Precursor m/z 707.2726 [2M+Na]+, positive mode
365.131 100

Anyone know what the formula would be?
C16H23FN2O3S
Formula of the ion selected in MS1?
C32H46F2N4NaO6S2+
RDB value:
6
MS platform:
Bruker timsTOF Pro 2
Energy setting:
40 eV
CCS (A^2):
276.8
